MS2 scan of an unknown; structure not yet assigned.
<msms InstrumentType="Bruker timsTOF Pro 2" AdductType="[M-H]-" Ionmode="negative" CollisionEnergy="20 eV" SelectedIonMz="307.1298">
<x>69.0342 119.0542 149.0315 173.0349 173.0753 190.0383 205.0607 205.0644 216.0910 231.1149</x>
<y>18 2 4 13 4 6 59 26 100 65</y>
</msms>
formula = C15H20N2O5
smiles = CCC(C(=O)Nc1ccc(OC)c(NC(C)=O)c1)C(=O)OC
